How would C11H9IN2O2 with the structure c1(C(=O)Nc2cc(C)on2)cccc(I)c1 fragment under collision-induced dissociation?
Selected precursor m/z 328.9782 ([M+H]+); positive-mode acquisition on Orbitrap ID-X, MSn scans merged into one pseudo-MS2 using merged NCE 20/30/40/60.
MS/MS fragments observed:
strong (>30%): 76.0306 [C6H4+] 230.9303 [C7H4IO+]
medium (5-30%): 220.9463 328.9785 [C11H10IN2O2+] 94.0412 230.9412 202.9350 [C6H4I+] 50.0150
